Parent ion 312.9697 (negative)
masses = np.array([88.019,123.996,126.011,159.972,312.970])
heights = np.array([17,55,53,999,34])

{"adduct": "[M-H]-", "formula": "C13H9Cl3N2O", "rdbe": "9", "class": "Benzenoids > Benzene and substituted derivatives > Halobenzenes", "smiles": "O=C(Nc1ccc(Cl)cc1)Nc1ccc(Cl)c(Cl)c1", "name": "Triclocarban", "instrument": "Orbitrap ID-X, MSn scans merged into one pseudo-MS2", "collision_energy": "NCE 15/20/40/60 merged"}
